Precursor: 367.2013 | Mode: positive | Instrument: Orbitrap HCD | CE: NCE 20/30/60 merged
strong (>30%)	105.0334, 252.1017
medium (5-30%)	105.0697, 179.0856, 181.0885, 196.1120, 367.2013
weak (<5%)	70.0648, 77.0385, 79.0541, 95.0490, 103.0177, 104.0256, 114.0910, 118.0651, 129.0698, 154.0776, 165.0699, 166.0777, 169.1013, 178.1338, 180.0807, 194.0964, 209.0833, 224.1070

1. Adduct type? [M+H]+
2. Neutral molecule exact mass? 366.1943
3. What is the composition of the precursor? C22H27N2O3+
4. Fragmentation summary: 252.1017 C16H14NO2+; 196.1120 C14H14N+; 181.0885 C13H11N+; 118.0651 C8H8N+; 105.0697 C8H9+; 105.0334 C7H5O+; 103.0177 C7H3O+; 95.0490 C6H7O+
5. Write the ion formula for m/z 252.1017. C16H14NO2+
6. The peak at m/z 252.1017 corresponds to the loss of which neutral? C6H13NO
7. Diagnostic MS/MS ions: 105.0334 = benzoyl
8. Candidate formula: C22H26N2O3
9. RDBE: 11
10. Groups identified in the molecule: amide, methoxy, benzene ring, pyrrolidine
11. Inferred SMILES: COCC1CCN(C(=O)c2ccc(C(=O)NCc3cccc(C)c3)cc2)C1
